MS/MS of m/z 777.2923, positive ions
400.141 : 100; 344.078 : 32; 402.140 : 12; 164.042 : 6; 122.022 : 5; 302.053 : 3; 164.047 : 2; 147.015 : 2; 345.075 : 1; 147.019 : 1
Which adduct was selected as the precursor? [2M+Na]+. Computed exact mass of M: 377.1506. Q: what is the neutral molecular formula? C19H24ClN3O3. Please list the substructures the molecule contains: amide, benzene ring, aryl chloride. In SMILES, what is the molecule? C1COc2cc(Cl)ccc2C(NC(=O)CCc2nc(C(C)(C)C)no2)C1. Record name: 3-(3-tert-butyl-1,2,4-oxadiazol-5-yl)-N-(8-chloro-2,3,4,5-tetrahydro-1-benzoxepin-5-yl)propanamide. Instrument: Bruker timsTOF Pro 2. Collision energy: 60 eV. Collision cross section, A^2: 266.6.
